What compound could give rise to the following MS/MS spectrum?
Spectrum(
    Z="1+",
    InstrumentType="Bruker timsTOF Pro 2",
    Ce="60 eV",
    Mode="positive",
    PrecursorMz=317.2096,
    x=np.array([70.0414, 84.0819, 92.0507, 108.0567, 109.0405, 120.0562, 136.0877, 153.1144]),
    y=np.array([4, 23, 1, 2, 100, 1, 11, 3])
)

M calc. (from [M+H]+): 317.2096 - 1.0073 = 316.2023 Da
Of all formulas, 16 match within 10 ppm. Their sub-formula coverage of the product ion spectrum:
C13H25FN6O2 +0.1 ppm, 99%
C14H29N4O2P -1.5 ppm, 99%
C16H24N6O +3.7 ppm, 100%
C13H28N6OS -7.0 ppm, 99%
C16H24N6O is favoured by the fragmentation data (+3.7 ppm; RDBE 8).
Breaking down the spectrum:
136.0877 C7H10N3+, loss of C9H15N3O
109.0405 C5H5N2O+, loss of C11H20N4
84.0819 C5H10N+, loss of C11H15N5O; tetrahydropyridinium (piperidine type)
70.0414 C2H4N3+, loss of C14H21N3O
Give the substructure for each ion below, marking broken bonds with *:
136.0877 *CCCCC(*)c1nc[nH]n1
109.0405 *C(=O)c1cc(C)n(*)n1
84.0819 *C1CCCCN1*
70.0414 *c1nc[nH]n1
Record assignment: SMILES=Cc1cc(C(=O)N2CCCCC2c2nc[nH]n2)nn1C(C)(C)C; formula=C16H24N6O
